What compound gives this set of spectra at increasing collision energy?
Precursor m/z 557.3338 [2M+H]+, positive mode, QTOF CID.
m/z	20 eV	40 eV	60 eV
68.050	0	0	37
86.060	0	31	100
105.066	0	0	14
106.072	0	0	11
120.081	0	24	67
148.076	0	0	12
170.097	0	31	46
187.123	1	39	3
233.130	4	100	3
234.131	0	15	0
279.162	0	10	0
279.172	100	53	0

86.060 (C4H8NO+) becomes the base peak at high energy, while 279.172 (C15H23N2O3+) holds that role at low energy.
FRAGMENTS	279.172 C15H23N2O3+; 233.130 C13H17N2O2+; 187.123 C12H15N2+; 170.097 C12H12N+; 148.076 C9H10NO+; 120.081 C8H10N+; 86.060 C4H8NO+; 68.050 C4H6N+
FORMULA	C15H22N2O3
NAME	N-{[2-(ethoxymethyl)phenyl]methyl}-4-hydroxypyrrolidine-2-carboxamide
SMILES	CCOCc1ccccc1CNC(=O)C1CC(O)CN1
